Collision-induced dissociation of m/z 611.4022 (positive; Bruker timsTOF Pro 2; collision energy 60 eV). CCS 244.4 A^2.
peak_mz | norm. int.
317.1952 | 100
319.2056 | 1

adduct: [2M+Na]+
formula: C15H26N4O2
fragments: 317.1952 C15H26N4NaO2+
